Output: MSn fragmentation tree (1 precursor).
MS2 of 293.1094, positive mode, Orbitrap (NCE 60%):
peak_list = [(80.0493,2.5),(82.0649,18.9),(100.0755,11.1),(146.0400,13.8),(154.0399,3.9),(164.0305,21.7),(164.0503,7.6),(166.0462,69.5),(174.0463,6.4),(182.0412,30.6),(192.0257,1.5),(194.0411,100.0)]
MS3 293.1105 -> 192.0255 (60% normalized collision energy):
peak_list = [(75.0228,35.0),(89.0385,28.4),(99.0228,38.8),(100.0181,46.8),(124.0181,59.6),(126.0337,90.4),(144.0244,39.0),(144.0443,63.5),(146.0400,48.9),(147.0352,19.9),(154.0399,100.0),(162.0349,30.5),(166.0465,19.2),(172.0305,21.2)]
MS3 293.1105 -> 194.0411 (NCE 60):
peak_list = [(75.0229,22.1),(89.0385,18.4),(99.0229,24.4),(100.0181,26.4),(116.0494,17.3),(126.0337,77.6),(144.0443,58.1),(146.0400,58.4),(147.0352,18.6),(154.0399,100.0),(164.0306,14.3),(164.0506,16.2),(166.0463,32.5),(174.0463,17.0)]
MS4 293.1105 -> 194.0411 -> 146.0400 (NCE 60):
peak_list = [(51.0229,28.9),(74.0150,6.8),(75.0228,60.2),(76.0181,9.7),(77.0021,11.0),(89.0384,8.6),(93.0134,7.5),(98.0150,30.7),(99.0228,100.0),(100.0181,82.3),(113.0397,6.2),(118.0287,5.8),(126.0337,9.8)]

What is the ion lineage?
C15H15F2N2O2+ -(C5H11NO)-> C10H4F2NO+
C15H15F2N2O2+ -(C5H9NO)-> C10H6F2NO+ -(CHFO)-> C9H5FN+
adduct	[M+H]+
formula	C15H14F2N2O2
smiles	Fc1ccc(F)c2ncc(C(=O)N3CCCC(O)C3)cc12
